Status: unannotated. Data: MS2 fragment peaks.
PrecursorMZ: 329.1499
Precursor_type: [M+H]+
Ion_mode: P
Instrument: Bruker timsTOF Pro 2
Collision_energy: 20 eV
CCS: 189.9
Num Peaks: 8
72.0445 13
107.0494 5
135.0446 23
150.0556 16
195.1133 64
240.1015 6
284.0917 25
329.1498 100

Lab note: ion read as [M+H]+, so M = 329.1499 - 1.0073 = 328.1426 Da.
Formula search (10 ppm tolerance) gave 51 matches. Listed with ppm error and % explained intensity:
C18H20N2O4 +1.0 ppm, 100%
C11H20N8O2S -1.1 ppm, 96%
C13H21ClN6O2 +3.6 ppm, 100%
C12H21N6O3P +4.1 ppm, 100%
C11H17FN8O3 +5.7 ppm, 100%
Parsimony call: C18H20N2O4 (+1.0 ppm, RDBE 10) beats C13H21ClN6O2, which covers the fragments equally but needs more heteroatom kinds.
Can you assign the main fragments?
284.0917 C16H14NO4+, loss of dimethylamine or ethylamine (C2H7N)
240.1015 C15H14NO2+, loss of C3H7NO2
195.1133 C10H15N2O2+, loss of C8H6O2
150.0556 C8H8NO2+, loss of C10H13NO2
135.0446 C8H7O2+, loss of C10H14N2O2; methylenedioxybenzyl or methoxybenzoyl
107.0494 C7H7O+, loss of C11H14N2O3
72.0445 C3H6NO+, loss of C15H15NO3
Putative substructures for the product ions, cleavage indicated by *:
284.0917 *C(=O)c1ccc(NC(=O)C2CC2c2ccco2)c(OC)c1
195.1133 *Nc1ccc(C(=O)N(C)C)cc1OC
150.0556 *NC(=O)C1CC1c1ccco1
135.0446 *C(=O)C1CC1c1ccco1
The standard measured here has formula C18H20N2O4 and structure O=C(c1ccc(NC(=O)C2CC2c2ccco2)c(OC)c1)N(C)C.
